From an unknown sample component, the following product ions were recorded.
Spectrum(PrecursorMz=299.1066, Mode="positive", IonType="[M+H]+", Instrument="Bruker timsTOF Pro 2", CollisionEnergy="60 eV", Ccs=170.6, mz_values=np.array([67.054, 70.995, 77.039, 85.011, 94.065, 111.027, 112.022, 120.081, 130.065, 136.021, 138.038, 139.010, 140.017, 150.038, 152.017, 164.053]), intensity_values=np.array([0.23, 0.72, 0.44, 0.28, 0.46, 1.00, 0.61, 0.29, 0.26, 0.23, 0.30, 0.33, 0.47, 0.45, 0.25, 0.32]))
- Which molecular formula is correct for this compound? C13H18N2O4S
- Can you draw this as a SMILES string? C1COCC(c2nc(C)c(C(=O)NCC(=O)OC)s2)C1
